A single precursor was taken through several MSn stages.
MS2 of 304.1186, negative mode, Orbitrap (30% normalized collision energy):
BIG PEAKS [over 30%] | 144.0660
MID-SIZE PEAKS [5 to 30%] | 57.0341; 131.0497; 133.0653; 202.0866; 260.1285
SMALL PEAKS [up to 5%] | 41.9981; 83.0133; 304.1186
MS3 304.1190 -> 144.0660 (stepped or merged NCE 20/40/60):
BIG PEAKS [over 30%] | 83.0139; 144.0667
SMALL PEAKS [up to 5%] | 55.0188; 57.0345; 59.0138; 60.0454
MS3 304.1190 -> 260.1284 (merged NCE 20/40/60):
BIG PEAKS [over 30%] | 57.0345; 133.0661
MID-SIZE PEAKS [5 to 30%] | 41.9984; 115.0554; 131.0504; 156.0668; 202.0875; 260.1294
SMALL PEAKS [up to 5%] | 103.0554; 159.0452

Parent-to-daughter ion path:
C16H18NO5- -(C10H8O2)-> C6H10NO3-
C16H18NO5- -(CO2)-> C15H18NO3-
By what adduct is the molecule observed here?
[M-H]-
What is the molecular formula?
C16H19NO5
Propose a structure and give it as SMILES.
O=C(O)CC1COCCN1C(=O)C1OCCc2ccccc21
